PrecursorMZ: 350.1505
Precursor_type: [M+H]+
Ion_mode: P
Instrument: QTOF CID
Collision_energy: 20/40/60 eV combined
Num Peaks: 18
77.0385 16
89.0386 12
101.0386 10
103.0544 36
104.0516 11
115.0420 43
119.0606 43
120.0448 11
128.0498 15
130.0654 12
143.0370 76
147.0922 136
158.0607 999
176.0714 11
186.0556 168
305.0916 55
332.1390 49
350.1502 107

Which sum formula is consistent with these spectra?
C20H19N3O3
Compound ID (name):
N-[3-(ethylcarbamoyl)phenyl]-6-methoxyquinoline-2-carboxamide
Which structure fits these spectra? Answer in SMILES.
CCNC(=O)c1cccc(NC(=O)c2ccc3cc(OC)ccc3n2)c1
